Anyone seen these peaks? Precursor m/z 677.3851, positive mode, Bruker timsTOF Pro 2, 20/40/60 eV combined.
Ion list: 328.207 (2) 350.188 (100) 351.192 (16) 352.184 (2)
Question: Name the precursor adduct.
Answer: [2M+Na]+
Question: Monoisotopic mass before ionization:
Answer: 327.1980
Question: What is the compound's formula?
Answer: C16H29N3O2S
